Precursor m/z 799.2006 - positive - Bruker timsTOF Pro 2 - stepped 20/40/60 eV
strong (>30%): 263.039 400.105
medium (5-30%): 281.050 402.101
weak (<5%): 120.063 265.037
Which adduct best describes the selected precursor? [2M+H]+. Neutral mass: 399.0961. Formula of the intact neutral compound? C18H17ClF3N3O2. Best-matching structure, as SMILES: C1(F)(F)CC(O)CN(C(=O)c2nn(-c3cc(Cl)ccc3F)c3c2CCC3)C1.
